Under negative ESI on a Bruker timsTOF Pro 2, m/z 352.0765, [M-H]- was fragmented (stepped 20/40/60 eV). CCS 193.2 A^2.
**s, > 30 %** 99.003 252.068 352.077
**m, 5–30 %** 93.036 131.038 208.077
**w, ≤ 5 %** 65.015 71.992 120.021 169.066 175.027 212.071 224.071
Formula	C18H15N3O3S
Smiles	O(c1ccccc1)c1ccc(C(=O)NCC(=O)Nc2nccs2)cc1
